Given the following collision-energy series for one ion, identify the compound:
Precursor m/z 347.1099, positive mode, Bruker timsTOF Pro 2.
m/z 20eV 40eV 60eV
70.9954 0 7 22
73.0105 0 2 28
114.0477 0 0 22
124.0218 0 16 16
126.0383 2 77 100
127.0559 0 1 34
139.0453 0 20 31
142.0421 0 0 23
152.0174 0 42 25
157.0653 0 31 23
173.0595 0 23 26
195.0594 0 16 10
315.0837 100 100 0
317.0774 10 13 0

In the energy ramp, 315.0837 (C13H19N2O3S2+) starts as the base peak and 126.0383 (C6H8NS+) ends as it.
Ion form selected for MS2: [M+H]+. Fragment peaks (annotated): 317.0774 C13H19NO4S2+, 315.0837 C13H19N2O3S2+, 195.0594 C9H11N2OS+, 152.0174 C7H6NOS+, 139.0453 C7H9NS+, 126.0383 C6H8NS+, 124.0218 C6H6NS+, 73.0105 C3H5S+. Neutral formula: C14H22N2O4S2. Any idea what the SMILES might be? COC(C)c1nc(C)c(C(=O)N2CCS(=O)(=O)C(C)(C)C2)s1. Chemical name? 4-[2-(1-methoxyethyl)-4-methyl-1,3-thiazole-5-carbonyl]-2,2-dimethyl-1lambda6-thiomorpholine-1,1-dione.
